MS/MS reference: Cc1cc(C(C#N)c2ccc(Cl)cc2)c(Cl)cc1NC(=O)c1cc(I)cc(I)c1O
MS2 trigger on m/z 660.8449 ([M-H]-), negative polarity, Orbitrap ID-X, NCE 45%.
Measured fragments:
126.905 : 1.00 = I-; 216.915 : 0.03 = C6H2IO-; 279.032 : 0.06 = C16H8ClN2O-; 315.009 : 0.09 = C16H9Cl2N2O-; 344.826 : 0.14 = C6H3I2O-; 660.842 : 0.03 = C22H13Cl2I2N2O2-
